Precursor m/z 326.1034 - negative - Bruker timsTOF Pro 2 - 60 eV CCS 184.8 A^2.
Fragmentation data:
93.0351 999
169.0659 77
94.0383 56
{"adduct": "[M-H]-", "neutral_mass": "327.1107", "candidate_formulas": "C18H17NO5 (0.0 ppm), C11H23ClN3O4P (-2.4 ppm), C14H21N3O2S2 (+9.7 ppm), C18H18ClN3O (-9.7 ppm); 53 CHNOPSFCl formulas within 10 ppm", "formula": "C18H17NO5", "precursor_ion": "C18H16NO5-", "fragments": "169.0659 C12H9O-; 93.0351 C6H5O-", "groups": "carboxylic acid, amide, benzene ring, morpholine", "smiles": "O=C(O)C1COCCN1C(=O)c1ccc(Oc2ccccc2)cc1"}
